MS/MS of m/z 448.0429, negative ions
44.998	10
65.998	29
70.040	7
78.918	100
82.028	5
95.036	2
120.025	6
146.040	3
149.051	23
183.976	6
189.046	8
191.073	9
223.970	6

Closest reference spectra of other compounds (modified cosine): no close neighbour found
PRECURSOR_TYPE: [M+HCOO]-
Candidate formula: C17H15BrFN5O
Which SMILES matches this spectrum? Cc1ccc(NC(=O)c2nnn(Cc3ccc(F)cc3)c2N)c(Br)c1
Which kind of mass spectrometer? Orbitrap ID-X
CE: NCE 60%
